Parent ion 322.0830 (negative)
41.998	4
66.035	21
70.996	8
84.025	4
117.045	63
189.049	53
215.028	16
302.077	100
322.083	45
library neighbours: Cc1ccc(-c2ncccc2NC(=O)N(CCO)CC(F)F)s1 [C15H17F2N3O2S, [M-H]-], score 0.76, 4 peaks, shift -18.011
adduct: [M-H]-
formula: C15H15F2N3OS
fragments: 302.077 C15H13FN3OS-; 215.028 C11H7N2OS-; 189.049 C10H9N2S-; 117.045 C7H5N2-; 84.025 C4H3FN-; 66.035 C4H4N-; 41.998 CNO-
neutral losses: FH (hydrogen fluoride) to 302.077
smiles: C1CN(C(=O)Nc2ccc(-c3nc(C)cs3)cc2)CC1(F)F
instrument: Orbitrap ID-X
collision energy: merged NCE 20/30/60
